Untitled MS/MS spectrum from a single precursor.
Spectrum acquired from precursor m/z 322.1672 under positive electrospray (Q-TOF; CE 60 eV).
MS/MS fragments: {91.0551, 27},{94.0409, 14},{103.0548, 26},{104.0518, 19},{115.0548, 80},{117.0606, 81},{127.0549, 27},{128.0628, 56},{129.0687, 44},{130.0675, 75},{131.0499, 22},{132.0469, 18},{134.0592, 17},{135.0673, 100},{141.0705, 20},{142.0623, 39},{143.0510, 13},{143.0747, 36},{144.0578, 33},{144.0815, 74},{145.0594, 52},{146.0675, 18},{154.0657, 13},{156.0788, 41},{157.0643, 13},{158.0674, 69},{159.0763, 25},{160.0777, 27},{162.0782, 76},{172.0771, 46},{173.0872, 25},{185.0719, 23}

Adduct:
[M+H]+
State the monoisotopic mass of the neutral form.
321.1590
Q: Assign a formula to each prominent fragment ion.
172.0771 C11H10NO+, 162.0782 C7H8N5+, 144.0815 C10H10N+, 135.0673 C6H7N4+, 130.0675 C9H8N+, 129.0687 C10H9+, 128.0628 C10H8+, 115.0548 C9H7+
State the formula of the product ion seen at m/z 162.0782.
C7H8N5+
Informative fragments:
91.0551 = benzyl/tropylium
Q: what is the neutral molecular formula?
C18H19N5O
Ring/double-bond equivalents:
12
Propose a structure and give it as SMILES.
COc1ccc2c(c1)C1(CC1)CN(c1ccc3nnc(C)n3n1)C2
